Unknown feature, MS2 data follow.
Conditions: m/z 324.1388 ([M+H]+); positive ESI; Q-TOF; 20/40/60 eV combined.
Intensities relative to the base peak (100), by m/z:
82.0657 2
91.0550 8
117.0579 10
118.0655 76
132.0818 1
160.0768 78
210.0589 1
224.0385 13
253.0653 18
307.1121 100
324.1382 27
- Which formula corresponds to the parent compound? C15H21N3O3S
- Which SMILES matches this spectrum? C1C(N)CCCN1S(=O)(=O)c1ccc2c(c1)N(C(C)=O)CC2
